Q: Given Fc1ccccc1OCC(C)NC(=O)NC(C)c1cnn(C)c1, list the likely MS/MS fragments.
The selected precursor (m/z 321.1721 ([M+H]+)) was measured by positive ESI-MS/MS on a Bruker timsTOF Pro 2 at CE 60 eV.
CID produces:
strong (>30%): 109.0765
medium (5-30%): 82.0657 83.0609
weak (<5%): 80.0500 83.0299 94.0530 125.0400
Collision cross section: 173.2
